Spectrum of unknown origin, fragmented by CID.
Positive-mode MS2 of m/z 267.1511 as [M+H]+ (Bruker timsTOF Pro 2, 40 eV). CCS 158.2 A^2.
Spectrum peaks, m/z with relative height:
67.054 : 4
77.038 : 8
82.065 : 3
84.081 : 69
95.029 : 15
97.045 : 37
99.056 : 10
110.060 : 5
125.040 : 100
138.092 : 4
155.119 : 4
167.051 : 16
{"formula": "C14H19FN2O2", "smiles": "NC1CCN(C(=O)CCOc2ccccc2F)CC1"}
